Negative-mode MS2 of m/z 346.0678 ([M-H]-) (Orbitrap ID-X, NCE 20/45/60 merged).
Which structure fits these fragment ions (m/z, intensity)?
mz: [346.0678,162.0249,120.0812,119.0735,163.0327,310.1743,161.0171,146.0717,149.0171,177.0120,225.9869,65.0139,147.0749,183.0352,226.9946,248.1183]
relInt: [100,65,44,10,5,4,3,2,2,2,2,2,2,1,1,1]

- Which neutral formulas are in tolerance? C11H17F4N3OS2 (+0.5 ppm), C16H17N3O2S2 (-3.3 ppm), C16H14F5NS (-4.7 ppm); 47 CHNOPSFCl formulas within 5 ppm
- Molecular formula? C16H17N3O2S2
- Precursor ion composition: C16H16N3O2S2-
- Name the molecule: N-(4-ethylphenyl)-2-methyl-5-(1H-pyrazol-5-yl)thiophene-3-sulfonamide
- Structure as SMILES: CCc1ccc(NS(=O)(=O)c2cc(-c3ccn[nH]3)sc2C)cc1
